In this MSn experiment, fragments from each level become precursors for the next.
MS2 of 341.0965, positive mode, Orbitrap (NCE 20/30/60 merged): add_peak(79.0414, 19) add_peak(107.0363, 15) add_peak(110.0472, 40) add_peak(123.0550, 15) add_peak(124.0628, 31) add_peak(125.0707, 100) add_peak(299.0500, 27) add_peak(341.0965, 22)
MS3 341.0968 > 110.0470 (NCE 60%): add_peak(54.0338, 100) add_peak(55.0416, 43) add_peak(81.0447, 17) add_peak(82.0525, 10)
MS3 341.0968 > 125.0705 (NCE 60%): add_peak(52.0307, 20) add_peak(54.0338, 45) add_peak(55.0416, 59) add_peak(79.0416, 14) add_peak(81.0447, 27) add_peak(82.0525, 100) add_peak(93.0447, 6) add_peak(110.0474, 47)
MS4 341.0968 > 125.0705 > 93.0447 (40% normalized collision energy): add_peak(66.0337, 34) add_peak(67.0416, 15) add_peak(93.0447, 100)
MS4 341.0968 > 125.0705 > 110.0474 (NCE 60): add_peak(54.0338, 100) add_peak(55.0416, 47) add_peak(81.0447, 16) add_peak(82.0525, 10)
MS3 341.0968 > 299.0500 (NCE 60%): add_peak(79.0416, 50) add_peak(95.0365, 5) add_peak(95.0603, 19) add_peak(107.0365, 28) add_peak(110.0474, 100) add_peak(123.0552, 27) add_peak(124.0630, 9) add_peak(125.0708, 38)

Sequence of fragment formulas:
C15H18FN2O4S+ -(C10H12FO3S)-> C5H6N2O+
C15H18FN2O4S+ -(C9H9FO3S)-> C6H9N2O+ -(CH4O)-> C5H5N2+
C15H18FN2O4S+ -(C9H9FO3S)-> C6H9N2O+ -(CH3)-> C5H6N2O+
C15H18FN2O4S+ -(C3H6)-> C12H12FN2O4S+
1. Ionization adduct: [M+H]+
2. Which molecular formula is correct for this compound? C15H17FN2O4S
3. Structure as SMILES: COc1ncccc1NS(=O)(=O)c1cc(F)ccc1OC(C)C
